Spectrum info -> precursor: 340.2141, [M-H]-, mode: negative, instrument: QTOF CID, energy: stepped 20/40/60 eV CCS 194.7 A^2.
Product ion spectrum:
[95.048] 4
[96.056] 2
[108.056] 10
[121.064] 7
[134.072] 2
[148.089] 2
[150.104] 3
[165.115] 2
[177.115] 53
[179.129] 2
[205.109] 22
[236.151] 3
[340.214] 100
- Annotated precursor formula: C19H26N5O-
- Major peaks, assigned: 236.151 C11H18N5O-; 205.109 C10H13N4O-; 177.115 C9H13N4-; 150.104 C8H12N3-; 108.056 C5H6N3-; 95.048 C6H7O-
- Determine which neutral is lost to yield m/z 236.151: C8H8
- Assigned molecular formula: C19H27N5O
- What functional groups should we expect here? amide, tertiary amine, benzene ring, piperidine
- Candidate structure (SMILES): Cc1nc(C2CCCCN2CC(=O)N(C)Cc2ccccc2C)n[nH]1
